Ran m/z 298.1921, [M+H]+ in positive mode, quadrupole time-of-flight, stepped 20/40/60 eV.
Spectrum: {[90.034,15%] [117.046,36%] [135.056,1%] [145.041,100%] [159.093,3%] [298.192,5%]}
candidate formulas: C18H23N3O (+2.4 ppm), C12H25F2N3O3 (-5.3 ppm), C13H23F4N3 (+6.8 ppm); 15 CHNOPSFCl formulas within 10 ppm
formula: C18H23N3O
precursor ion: C18H24N3O+
fragments: 145.041 C8H5N2O+; 117.046 C7H5N2+; 90.034 C6H4N+
groups: amide, benzene ring, pyrazole
name: N-(cyclohexylmethyl)-N-cyclopropyl-1H-indazole-4-carboxamide
smiles: O=C(c1cccc2[nH]ncc12)N(CC1CCCCC1)C1CC1
